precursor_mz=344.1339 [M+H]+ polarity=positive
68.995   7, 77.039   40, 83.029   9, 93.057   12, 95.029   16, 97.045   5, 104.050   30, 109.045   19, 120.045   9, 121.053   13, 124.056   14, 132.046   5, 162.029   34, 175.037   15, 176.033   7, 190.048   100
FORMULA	C14H16F3N5O2
PRECURSOR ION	C14H17F3N5O2+
SMILES	CC(C)(C)c1nnnn1CC(=O)Nc1ccc(OC(F)(F)F)cc1
INSTRUMENT	Bruker timsTOF Pro 2
COLLISION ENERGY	60 eV
CCS	184.3
